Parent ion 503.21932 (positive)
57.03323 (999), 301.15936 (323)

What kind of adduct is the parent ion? [M+H-H2O]+. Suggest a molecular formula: C28H37ClO7. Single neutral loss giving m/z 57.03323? C25H31ClO5. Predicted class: Steroids and steroid derivatives / Pregnane steroids. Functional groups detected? ester, ketone, alcohol, steroid-type tetracycle. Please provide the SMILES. CCC(=O)OCC(=O)C1(OC(=O)CC)C(C)CC2C3CCC4=CC(=O)C=CC4(C)C3(Cl)C(O)CC21C. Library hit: Beclomethasone dipropionate. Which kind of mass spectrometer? Orbitrap ID-X. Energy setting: NCE 30%.
